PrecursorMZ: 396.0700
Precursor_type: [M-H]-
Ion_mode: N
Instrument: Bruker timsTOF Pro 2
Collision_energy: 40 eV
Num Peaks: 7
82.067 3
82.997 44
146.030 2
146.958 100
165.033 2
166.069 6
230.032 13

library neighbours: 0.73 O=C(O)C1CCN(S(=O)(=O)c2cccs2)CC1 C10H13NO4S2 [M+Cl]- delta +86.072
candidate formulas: C11H22F2NO8PS (+0.2 ppm), C16H19N3O5S2 (+1.7 ppm), C10H21F2N3O7S2 (-4.1 ppm), C12H21ClN5O4PS (+8.2 ppm), C27H11NO3 (+8.5 ppm); 191 CHNOPSFCl formulas within 10 ppm
formula: C16H19N3O5S2
smiles: NC(=O)c1ccc(CNC(=O)c2sccc2S(=O)(=O)N2CCCCC2)o1
name: 5-({[3-(piperidine-1-sulfonyl)thiophen-2-yl]formamido}methyl)furan-2-carboxamide
